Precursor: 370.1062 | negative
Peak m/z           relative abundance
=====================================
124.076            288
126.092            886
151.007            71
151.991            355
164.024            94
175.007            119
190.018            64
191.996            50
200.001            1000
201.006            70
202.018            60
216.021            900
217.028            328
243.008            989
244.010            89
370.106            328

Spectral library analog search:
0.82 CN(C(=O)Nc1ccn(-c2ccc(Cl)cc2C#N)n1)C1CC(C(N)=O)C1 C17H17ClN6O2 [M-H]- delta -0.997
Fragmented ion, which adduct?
[M-H]-
What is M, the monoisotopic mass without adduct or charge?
371.1149
Anyone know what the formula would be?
C18H18ClN5O2
Give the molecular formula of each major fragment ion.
243.008 C11H4ClN4O-; 202.018 C10H5ClN3-; 200.001 C10H3ClN3-; 190.018 C9H5ClN3-; 175.007 C9H4ClN2-; 126.092 C7H12NO-; 124.076 C7H10NO-
Annotated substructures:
alcohol, nitrile, urea, benzene ring, pyrrolidine, pyrazole, aryl chloride
Suggested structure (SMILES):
N#Cc1cc(Cl)ccc1-n1ccc(NC(=O)N2CCC3CCC(O)C32)n1
Instrument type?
Bruker timsTOF Pro 2
CE:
40 eV
CCS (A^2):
205.0
